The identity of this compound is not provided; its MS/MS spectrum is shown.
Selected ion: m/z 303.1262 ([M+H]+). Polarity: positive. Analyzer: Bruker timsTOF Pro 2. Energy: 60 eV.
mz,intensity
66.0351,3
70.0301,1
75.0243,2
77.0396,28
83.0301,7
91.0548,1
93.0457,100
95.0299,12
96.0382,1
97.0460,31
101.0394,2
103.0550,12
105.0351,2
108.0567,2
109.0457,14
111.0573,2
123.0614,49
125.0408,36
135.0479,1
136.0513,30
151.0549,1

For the [M+H]+ case the neutral comes to 303.1262 - 1.0073 = 302.1189 Da.
Candidate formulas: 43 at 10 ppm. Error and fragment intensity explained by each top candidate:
C12H16F2N4O3 -0.4 ppm, 100%
C8H15FN10S +1.1 ppm, 100%
C13H20FN2O3P -2.1 ppm, 100%
C15H15FN4O2 +3.4 ppm, 100%
C9H17F3N4O4 -4.2 ppm, 100%
Coverage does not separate C15H15FN4O2 from C12H16F2N4O3; the formula is C15H15FN4O2 (+3.4 ppm, RDBE 10).
Going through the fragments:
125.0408 C7H6FO+, loss of C8H10N4O
123.0614 C8H8F+, loss of C7H8N4O2
109.0457 C7H6F+, loss of C8H10N4O2; fluorobenzyl
97.0460 C6H6F+, loss of C9H10N4O2
95.0299 C6H4F+, loss of C9H12N4O2
83.0301 C5H4F+, loss of C10H12N4O2
Product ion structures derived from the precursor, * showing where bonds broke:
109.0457 *Cc1ccc(F)cc1*
97.0460 *c1ccc(F)cc1*
95.0299 *c1ccc(F)cc1*
Best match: O=C(NCc1ncccn1)N1CCOc2cc(F)ccc2C1 [C15H15FN4O2]
